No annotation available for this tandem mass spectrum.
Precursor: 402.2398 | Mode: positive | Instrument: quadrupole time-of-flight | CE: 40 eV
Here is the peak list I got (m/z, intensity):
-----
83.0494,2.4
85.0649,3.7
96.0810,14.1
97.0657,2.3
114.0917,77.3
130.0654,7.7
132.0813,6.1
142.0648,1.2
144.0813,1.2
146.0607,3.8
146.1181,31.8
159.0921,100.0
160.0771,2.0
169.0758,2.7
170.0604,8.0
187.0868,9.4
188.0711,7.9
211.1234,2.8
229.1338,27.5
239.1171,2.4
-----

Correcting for [M+H]+, the parent compound comes out at 402.2398 - 1.0073 = 401.2325 Da.
Candidates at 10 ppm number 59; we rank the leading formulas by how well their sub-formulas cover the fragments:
C22H31N3O4 +2.7 ppm, 97%
C16H32N7O3P +5.2 ppm, 90%
C17H29F2N7O2 -6.4 ppm, 87%
C20H28FN7O -3.5 ppm, 86%
C15H31N9O2S +1.0 ppm, 82%
On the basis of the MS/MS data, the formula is C22H31N3O4 (+2.7 ppm; 9 rings and double bonds).
Which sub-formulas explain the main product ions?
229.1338 C14H17N2O+, loss of C8H15NO3
187.0868 C11H11N2O+, loss of C11H21NO3
170.0604 C11H8NO+, loss of C11H24N2O3
159.0921 C10H11N2+, loss of C12H21NO4; tryptophan immonium
146.1181 C7H16NO2+, loss of C15H16N2O2
132.0813 C9H10N+, loss of C13H22N2O4
130.0654 C9H8N+, loss of C13H24N2O4; indolylmethyl (quinolinium)
114.0917 C6H12NO+, loss of C16H20N2O3
96.0810 C6H10N+, loss of C16H22N2O4
The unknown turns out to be N-{1-[4-(hydroxymethyl)-4-methoxypiperidin-1-yl]-3-(1H-indol-3-yl)-1-oxopropan-2-yl}-2-methylpropanamide; its formula is C22H31N3O4 and its SMILES is COC1(CO)CCN(C(=O)C(Cc2c[nH]c3ccccc23)NC(=O)C(C)C)CC1.
